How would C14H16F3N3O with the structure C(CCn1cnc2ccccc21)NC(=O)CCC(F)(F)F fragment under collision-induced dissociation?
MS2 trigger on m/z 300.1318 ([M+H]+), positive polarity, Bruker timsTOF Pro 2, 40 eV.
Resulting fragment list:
<77.020, 4> [C3H3F2+] <97.027, 9> [C3H4F3+] <119.061, 36> <125.022, 47> [C4H4F3O+] <154.048, 11> [C5H7F3NO+] <182.080, 100> [C7H11F3NO+]
